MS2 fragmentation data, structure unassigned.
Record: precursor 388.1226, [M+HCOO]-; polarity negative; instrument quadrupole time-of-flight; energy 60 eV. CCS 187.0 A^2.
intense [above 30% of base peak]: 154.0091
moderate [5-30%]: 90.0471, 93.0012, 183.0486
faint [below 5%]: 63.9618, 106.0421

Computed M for [M+HCOO]-: 388.1226 - 44.9982 = 343.1244
Formula: C19H21NO3S, +0.5 ppm, RDBE 10 (one of 60 candidates at 10 ppm).
Annotated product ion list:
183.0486 C9H11O2S-, loss of C11H11NO3
154.0091 C7H6O2S-, loss of C13H16NO3
93.0012 C2H5O2S-, loss of C18H17NO3
90.0471 C7H6-, loss of C13H16NO5S
63.9618 O2S-, loss of C20H22NO3
Portions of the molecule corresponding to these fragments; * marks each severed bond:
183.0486 *Cc1cccc(S(=O)(=O)CC)c1
93.0012 *S(=O)(=O)CC
Our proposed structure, CCS(=O)(=O)c1cccc(CC(=O)NC2CCc3ccccc32)c1, matches the formula C19H21NO3S.
